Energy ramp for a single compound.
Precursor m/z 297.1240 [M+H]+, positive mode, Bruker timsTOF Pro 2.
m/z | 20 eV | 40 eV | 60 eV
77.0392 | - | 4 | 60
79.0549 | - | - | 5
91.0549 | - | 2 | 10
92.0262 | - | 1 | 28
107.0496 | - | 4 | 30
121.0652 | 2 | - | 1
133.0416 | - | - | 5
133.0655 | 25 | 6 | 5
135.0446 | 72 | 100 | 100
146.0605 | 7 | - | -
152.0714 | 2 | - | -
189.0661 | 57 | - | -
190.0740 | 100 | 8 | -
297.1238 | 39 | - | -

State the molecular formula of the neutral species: C17H16N2O3
Proposed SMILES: c1cc(OC)ccc1-c1nnc(COc2cccc(C)c2)o1
What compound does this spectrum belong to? 2-(4-methoxyphenyl)-5-[(3-methylphenoxy)methyl]-1,3,4-oxadiazole
